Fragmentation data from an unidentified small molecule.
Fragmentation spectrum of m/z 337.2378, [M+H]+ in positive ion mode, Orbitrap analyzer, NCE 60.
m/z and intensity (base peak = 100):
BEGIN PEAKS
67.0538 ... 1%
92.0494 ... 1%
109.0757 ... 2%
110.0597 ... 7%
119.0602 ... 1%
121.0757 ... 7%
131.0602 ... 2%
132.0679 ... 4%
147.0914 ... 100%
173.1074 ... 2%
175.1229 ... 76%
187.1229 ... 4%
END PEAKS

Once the [M+H]+ adduct is accounted for, M = 337.2378 - 1.0073 = 336.2305 Da.
Candidates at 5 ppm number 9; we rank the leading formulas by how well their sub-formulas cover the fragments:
C21H28N4 -2.6 ppm, 97%
C11H26F2N10 -1.4 ppm, 5%
C14H33N4O3P +4.4 ppm, 3%
C13H32N6O2S -0.7 ppm, 1%
C20H32O4 +1.4 ppm, 1%
C21H28N4 (-2.6 ppm, RDBE 10) gives the best fit to the product ions.
Product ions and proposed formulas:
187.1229 C12H15N2+, loss of C9H14N2
175.1229 C11H15N2+, loss of C10H14N2
147.0914 C9H11N2+, loss of C12H18N2
132.0679 C8H8N2+, loss of C13H21N2
121.0757 C7H9N2+, loss of C14H20N2
The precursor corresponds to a C21H28N4 species with structure C1CN(Cc2cccnc2N2CCCCC2)CCN1c1ccccc1.
